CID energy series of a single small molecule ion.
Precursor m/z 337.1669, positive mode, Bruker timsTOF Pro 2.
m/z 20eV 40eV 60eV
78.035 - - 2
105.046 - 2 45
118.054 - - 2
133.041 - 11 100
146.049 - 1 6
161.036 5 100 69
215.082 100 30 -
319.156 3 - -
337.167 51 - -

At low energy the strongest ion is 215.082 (C12H11N2O2+), but at high energy 133.041 (C7H5N2O+) outgrows it.
1. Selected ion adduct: [M+H]+
2. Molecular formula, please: C19H20N4O2
3. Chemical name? 1-(cyclopropylmethyl)-N-[(6-methylpyridin-2-yl)methyl]-2-oxo-2,3-dihydro-1H-1,3-benzodiazole-5-carboxamide
4. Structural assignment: Cc1cccc(CNC(=O)c2ccc3c(c2)[nH]c(=O)n3CC2CC2)n1
